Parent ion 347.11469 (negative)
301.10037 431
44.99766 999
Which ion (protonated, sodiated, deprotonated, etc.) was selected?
[M+HCOO]-
Possible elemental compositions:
C18H14N4O (-0.9 ppm), C10H18N6O3S (+1.3 ppm), C15H23FOS2 (-3.1 ppm), C17H18O5 (+3.5 ppm), C15H20F2O2S (+4.2 ppm); 23 CHNOPSFCl formulas within 5 ppm
Which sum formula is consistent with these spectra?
C18H14N4O
Precursor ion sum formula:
C19H15N4O3-
Candidate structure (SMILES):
N#Cc1cccc(C(=O)N2CC(n3cnc4ccccc43)C2)c1
Instrument:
Orbitrap ID-X
Energy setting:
NCE 15%
